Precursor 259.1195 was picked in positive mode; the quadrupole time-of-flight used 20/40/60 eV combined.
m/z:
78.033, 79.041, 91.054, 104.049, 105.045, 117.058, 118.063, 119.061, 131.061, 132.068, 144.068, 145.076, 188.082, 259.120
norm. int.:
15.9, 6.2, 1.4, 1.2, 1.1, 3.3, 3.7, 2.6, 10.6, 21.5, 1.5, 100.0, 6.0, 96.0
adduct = [M+H]+
formula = C13H14N4O2
fragments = 188.082 C10H10N3O+, 145.076 C9H9N2+, 132.068 C8H8N2+, 131.061 C8H7N2+
smiles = CN1CC(=O)N(CCc2cn3ccccc3n2)C1=O
